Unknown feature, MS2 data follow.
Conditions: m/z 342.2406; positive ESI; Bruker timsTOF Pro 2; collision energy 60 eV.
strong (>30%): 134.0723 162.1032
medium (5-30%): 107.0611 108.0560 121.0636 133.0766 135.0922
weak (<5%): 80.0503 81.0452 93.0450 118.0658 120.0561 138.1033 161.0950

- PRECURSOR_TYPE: [M+H]+
- Major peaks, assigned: 162.1032 C9H12N3+, 134.0723 C7H8N3+, 107.0611 C6H7N2+
- Molecular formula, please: C18H27N7
- Molecular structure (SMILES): CC(C)c1nc2n(n1)CC(NCc1cnc(N3CCCC3)nc1)CC2
